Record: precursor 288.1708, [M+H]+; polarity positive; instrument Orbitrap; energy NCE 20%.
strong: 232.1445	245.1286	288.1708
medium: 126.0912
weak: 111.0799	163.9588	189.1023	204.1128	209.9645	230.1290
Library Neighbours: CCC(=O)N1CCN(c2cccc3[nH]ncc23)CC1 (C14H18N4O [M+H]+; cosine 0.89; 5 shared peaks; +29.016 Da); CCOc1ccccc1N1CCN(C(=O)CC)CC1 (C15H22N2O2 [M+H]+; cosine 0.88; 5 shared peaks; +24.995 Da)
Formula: C16H21N3O2
Fragments: 245.1286 C14H17N2O2+, 232.1445 C13H18N3O+, 189.1023 C11H13N2O+, 126.0912 C7H12NO+, 111.0799 C7H11O+
Groups: amide, tertiary amine, nitrile, benzene ring, piperazine
Smiles: CCC(=O)N1CCN(CCOc2ccccc2C#N)CC1
